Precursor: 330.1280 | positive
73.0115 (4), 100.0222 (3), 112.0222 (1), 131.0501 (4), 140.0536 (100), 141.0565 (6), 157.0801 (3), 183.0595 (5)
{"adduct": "[M+H]+", "candidate_formulas": "C10H19N9S2 (+0.7 ppm), C17H19N3O2S (+2.8 ppm), C12H17F2N7S (-8.2 ppm), C11H24ClN3O4S (+9.5 ppm); 53 CHNOPSFCl formulas within 10 ppm", "formula": "C17H19N3O2S", "fragments": "183.0595 C8H11N2OS+; 140.0536 C7H10NS+; 131.0501 C9H7O+", "groups": "urea, benzene ring, furan, thiazole", "smiles": "Cc1cnc(C(C)(C)NC(=O)NCc2cc3ccccc3o2)s1", "name": "1-[(1-benzofuran-2-yl)methyl]-3-[2-(5-methyl-1,3-thiazol-2-yl)propan-2-yl]urea", "instrument": "Bruker timsTOF Pro 2", "collision_energy": "20/40/60 eV combined", "ccs": "175.8"}
